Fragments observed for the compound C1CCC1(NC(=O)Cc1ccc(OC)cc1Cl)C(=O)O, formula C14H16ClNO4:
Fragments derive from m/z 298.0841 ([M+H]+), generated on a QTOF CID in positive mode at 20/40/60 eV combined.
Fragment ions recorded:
S [> 30 %]: 155.026 [C8H8ClO+] | M [5–30 %]: 91.055 [C7H7+] 116.071 [C5H10NO2+] 252.079 [C13H15ClNO2+] | W [≤ 5 %]: 70.066 [C4H8N+] 112.008 [C6H5Cl+] 125.016 [C7H6Cl+]
CCS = 162.3
